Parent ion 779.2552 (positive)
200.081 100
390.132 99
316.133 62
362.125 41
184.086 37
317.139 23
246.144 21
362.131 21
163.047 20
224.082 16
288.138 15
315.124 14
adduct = [2M+H]+
neutral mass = 389.1236
formula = C19H15N7O3
smiles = Cc1ccc(-c2ncc[nH]2)cc1NC(=O)c1cn(-c2cccc([N+](=O)[O-])c2)nn1
instrument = Bruker timsTOF Pro 2
collision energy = 60 eV
ccs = 273.1
